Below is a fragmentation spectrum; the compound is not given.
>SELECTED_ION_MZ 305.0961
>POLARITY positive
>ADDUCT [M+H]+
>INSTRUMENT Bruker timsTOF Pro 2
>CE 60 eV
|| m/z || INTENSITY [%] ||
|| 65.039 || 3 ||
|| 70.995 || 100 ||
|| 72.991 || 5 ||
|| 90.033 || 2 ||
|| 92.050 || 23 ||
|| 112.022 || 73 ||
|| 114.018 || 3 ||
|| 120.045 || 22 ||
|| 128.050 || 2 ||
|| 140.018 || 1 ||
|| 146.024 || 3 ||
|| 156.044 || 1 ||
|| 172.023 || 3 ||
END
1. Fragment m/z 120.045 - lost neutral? C8H11NO2S
2. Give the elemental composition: C15H16N2O3S
3. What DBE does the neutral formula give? 9
4. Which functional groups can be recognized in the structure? ester, amide, benzene ring, thiazole
5. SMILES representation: CCOC(=O)c1ccccc1NC(=O)Cc1csc(C)n1
